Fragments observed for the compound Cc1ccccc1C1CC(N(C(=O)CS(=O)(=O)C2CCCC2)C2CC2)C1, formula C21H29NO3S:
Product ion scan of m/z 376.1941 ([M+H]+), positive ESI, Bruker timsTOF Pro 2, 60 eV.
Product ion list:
'91.0554' '28', '105.0708' '100', '115.0552' '40', '117.0709' '38', '128.0630' '22', '129.0706' '39', '130.0787' '75', '145.1021' '22'
Ion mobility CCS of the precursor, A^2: 196.4
